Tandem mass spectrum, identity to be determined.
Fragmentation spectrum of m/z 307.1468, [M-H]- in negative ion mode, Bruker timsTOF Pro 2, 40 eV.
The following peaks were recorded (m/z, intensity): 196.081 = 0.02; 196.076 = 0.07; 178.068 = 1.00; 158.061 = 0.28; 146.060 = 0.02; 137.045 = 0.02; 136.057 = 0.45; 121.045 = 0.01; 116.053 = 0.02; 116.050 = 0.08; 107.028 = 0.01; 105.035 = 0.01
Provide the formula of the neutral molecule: C16H21FN2O3
What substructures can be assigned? amide, lactam, alcohol, benzene ring, aryl fluoride
Output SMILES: C1CCC(CC(=O)NCc2ccc(CO)c(F)c2)NC(=O)C1
Identify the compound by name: N-{[3-fluoro-4-(hydroxymethyl)phenyl]methyl}-2-(7-oxoazepan-2-yl)acetamide
